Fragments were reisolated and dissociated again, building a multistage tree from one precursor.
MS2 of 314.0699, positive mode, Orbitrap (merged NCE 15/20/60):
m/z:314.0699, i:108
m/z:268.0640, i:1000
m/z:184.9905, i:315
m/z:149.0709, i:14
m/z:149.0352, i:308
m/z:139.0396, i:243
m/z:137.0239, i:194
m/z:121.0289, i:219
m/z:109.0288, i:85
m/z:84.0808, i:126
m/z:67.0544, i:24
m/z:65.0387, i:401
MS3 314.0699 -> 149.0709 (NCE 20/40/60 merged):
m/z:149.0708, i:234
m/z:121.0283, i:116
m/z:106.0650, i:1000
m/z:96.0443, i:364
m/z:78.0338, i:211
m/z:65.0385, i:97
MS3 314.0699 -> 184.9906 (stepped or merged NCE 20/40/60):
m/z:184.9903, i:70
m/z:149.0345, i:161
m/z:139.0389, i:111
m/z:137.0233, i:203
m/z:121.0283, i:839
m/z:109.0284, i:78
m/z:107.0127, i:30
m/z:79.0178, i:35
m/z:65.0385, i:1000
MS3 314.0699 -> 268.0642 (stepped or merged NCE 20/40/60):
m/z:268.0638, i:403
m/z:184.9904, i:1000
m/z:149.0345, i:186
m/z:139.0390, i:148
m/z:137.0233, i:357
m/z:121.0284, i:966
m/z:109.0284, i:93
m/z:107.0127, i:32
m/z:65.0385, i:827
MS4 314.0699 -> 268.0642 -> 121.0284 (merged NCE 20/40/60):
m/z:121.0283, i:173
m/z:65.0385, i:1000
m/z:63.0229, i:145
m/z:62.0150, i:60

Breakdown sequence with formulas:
C13H16NO6S+ -(C6H11NO2)-> C7H5O4S+
C13H16NO6S+ -(CH2O2)-> C12H14NO4S+ -(C5H9NO2S)-> C7H5O2+
Adduct	[M+H]+
Formula	C13H15NO6S
Smiles	C1(C)CCC(C(=O)O)N1S(=O)(=O)c1ccc2c(c1)OCO2
